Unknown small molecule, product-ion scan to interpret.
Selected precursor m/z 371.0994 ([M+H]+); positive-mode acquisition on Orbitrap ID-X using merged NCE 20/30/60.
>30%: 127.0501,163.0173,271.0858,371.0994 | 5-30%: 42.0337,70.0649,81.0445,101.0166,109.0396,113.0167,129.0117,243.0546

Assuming [M+H]+, what neutral mass results? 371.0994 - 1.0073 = 370.0921 Da.
How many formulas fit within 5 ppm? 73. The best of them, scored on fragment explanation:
C12H17F3N4O4S -0.4 ppm, 100%
C11H15F4N6O2P -2.4 ppm, 95%
C15H16F2N4O3S +2.7 ppm, 100%
C12H17F3N4O4S and C15H16F2N4O3S tie on the fragments. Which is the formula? C12H17F3N4O4S (-0.4 ppm, RDBE 5).
Annotated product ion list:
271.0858 C10H15N4O3S+, loss of C2H3F3O
243.0546 C8H11N4O3S+, loss of C4H7F3O
129.0117 C4H5N2OS+, loss of C8H13F3N2O3
113.0167 C4H5N2S+, loss of C8H13F3N2O4
101.0166 C3H5N2S+, loss of C9H13F3N2O4
81.0445 C4H5N2+, loss of C8H13F3N2O4S
70.0649 C4H8N+, loss of C8H10F3N3O4S
42.0337 C2H4N+, loss of C10H14F3N3O4S
Which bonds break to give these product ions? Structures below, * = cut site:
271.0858 *C(=O)N1CCCN(S(=O)(=O)c2cn(C)cn2)CC1
81.0445 *c1cn(C)cn1
Everything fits FC(F)(F)COC(=O)N1CCCN(S(=O)(=O)c2cn(C)cn2)CC1, a C12H17F3N4O4S molecule.
Similar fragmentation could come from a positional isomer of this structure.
